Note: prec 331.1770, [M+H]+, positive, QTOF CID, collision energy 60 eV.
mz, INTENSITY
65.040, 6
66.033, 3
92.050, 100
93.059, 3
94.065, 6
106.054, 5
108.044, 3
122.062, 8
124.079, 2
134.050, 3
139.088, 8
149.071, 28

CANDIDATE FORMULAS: C12H25F3N4OS (-1.2 ppm), C17H22N4O3 (+1.6 ppm), C11H23N8O2P (+4.7 ppm); 39 CHNOPSFCl formulas within 10 ppm
FORMULA: C17H22N4O3
FRAGMENTS: 149.071 C8H9N2O+; 139.088 C7H11N2O+; 92.050 C6H6N+
SMILES: COc1cc(C)cnc1C(=O)N1CCOCC1c1c(C)n[nH]c1C
